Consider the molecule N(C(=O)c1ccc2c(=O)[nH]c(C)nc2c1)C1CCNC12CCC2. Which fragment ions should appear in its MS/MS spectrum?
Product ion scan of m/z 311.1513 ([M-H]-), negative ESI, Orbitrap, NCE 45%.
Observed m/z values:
strong (>30%): 283.119 [C15H15N4O2-]
medium (5-30%): 158.048 [C9H6N2O-] 159.056 [C9H7N2O-] 202.062 [C10H8N3O2-] 311.152 [C17H19N4O2-]
weak (<5%): 281.104 [C15H13N4O2-]
